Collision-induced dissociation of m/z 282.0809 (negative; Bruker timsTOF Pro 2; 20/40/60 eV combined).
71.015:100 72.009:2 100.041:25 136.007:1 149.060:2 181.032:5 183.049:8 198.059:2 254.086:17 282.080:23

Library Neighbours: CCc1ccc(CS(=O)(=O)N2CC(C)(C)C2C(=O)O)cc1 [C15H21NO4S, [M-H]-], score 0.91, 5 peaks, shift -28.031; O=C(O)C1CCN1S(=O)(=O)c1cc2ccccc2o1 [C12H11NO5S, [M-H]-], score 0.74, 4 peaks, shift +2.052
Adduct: [M-H]-
Candidate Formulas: C11H11F2N5O2 (+0.3 ppm), C13H17NO4S (+1.2 ppm), C11H20ClFNO2P (-7.9 ppm), C13H14FNO5 (+9.1 ppm); 28 CHNOPSFCl formulas within 10 ppm
Formula: C13H17NO4S
Fragments: 254.086 C12H16NO3S-, 100.041 C4H6NO2-, 71.015 C3H3O2-
Groups: carboxylic acid, sulfonamide, benzene ring
Smiles: Cc1cccc(C)c1CS(=O)(=O)N1CCC1C(=O)O
